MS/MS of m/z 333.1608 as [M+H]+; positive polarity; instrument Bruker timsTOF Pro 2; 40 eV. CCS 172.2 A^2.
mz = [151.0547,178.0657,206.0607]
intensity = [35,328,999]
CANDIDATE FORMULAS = C14H20N8S (+1.1 ppm), C10H23ClF2N6O2 (-1.2 ppm), C21H20N2O2 (+3.1 ppm), C16H21ClN6 (+5.7 ppm); 51 CHNOPSFCl formulas within 10 ppm
FORMULA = C21H20N2O2
PRECURSOR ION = C21H21N2O2+
FRAGMENTS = 206.0607 C14H8NO+; 178.0657 C13H8N+; 151.0547 C12H7+
SMILES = N#Cc1ccccc1-c1ccccc1C(=O)N1C2CCC1CC(O)C2
